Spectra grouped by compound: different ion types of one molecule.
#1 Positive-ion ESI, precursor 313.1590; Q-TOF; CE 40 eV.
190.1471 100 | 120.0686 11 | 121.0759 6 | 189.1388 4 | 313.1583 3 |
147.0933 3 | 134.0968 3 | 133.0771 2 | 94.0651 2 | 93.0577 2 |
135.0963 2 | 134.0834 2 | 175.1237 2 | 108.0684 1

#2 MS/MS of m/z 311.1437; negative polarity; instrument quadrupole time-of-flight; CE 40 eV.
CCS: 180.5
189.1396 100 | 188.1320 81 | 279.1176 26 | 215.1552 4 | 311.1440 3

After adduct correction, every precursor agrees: 312.1517 from 313.1590 as [M+H]+; 312.1510 from 311.1437 as [M-H]-.
formula: C15H24N2O3S
fragments: from the [M-H]- precursor, 279.1176 C14H19N2O2S-, 189.1396 C12H17N2-, 188.1320 C12H16N2-
smiles: COCCS(=O)(=O)Nc1cccc(N2CCC(C)CC2)c1
